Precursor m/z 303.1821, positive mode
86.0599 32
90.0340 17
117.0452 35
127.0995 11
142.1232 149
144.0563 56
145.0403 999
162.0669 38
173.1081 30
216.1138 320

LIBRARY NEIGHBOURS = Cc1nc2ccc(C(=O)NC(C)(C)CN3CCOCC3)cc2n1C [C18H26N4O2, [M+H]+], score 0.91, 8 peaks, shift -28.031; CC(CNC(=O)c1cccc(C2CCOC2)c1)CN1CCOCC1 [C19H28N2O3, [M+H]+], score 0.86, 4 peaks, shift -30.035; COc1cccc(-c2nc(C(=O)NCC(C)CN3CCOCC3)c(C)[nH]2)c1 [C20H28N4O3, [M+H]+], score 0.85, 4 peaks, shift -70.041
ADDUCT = [M+H]+
FORMULA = C16H22N4O2
FRAGMENTS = 216.1138 C12H14N3O+, 162.0669 C8H8N3O+, 145.0403 C8H5N2O+, 144.0563 C8H6N3+, 142.1232 C8H16NO+, 117.0452 C7H5N2+, 86.0599 C4H8NO+
RDBE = 8
SMILES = CC(C)(CN1CCOCC1)NC(=O)c1cnn2ccccc12
INSTRUMENT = Bruker timsTOF Pro 2
COLLISION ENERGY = 40 eV
CCS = 172.0
